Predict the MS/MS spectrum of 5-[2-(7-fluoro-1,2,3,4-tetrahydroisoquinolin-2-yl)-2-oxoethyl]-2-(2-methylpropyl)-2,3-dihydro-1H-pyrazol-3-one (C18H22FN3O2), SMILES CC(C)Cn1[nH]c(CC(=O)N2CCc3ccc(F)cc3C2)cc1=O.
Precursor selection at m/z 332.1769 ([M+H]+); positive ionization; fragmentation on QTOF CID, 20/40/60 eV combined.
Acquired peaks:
+++ >30%: 97.040, 152.088, 153.101, 332.178
++ 5-30%: 123.061, 125.035, 181.098, 276.115
CCS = 185.3
